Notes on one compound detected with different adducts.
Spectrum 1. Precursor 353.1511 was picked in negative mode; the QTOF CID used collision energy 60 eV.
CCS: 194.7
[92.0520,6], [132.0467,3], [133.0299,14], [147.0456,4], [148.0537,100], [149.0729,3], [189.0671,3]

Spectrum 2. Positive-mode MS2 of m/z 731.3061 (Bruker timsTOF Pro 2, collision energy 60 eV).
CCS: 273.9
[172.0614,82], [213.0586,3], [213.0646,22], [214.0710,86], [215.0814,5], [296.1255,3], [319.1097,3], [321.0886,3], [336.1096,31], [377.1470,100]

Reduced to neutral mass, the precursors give 354.1584 from 353.1511 as [M-H]-, 354.1584 from 731.3061 as [2M+Na]+.
FORMULA: C20H22N2O4
FRAGMENTS: from the [2M+Na]+ precursor, 377.1470 C20H22N2NaO4+; 213.0646 C10H10N2NaO2+
SMILES: C=CCc1cc(OC)ccc1OCC(=O)Nc1cccc(C(=O)NC)c1
